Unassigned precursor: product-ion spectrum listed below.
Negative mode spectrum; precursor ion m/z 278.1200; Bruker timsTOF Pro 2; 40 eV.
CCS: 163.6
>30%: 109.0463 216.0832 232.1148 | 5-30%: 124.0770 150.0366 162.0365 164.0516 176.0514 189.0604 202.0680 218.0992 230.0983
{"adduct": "[M-H]-", "formula": "C15H18FNO3", "smiles": "Cc1cc(F)ccc1C(=O)N1CCCC(C)C1C(=O)O", "name": "1-(4-fluoro-2-methylbenzoyl)-3-methylpiperidine-2-carboxylic acid"}
